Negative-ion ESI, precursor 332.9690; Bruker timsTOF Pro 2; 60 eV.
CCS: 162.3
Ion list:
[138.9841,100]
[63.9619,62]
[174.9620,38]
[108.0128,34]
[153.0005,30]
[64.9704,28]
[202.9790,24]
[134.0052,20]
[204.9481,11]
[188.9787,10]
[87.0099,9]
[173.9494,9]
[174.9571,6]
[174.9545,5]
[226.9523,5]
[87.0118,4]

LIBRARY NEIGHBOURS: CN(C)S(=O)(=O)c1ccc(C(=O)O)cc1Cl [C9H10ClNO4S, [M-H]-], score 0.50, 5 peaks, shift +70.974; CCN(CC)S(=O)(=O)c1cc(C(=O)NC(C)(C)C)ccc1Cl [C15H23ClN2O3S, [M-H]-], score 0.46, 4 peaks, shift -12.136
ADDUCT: [M-H]-
CANDIDATE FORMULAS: C9H10Cl2F2N2O3S (+1.7 ppm), C10H2F4N4O3S (-6.3 ppm), C11H11O6PS2 (+8.4 ppm); 101 CHNOPSFCl formulas within 10 ppm
FORMULA: C9H10Cl2F2N2O3S
FRAGMENTS: 108.0128 C2H6NO2S-; 64.9704 HO2S-; 63.9619 O2S-
SMILES: CN(C)S(=O)(=O)Nc1cc(Cl)c(OC(F)F)c(Cl)c1
